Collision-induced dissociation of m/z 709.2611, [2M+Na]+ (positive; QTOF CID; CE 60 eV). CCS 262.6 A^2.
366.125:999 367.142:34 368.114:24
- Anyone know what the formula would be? C18H21N3O2S
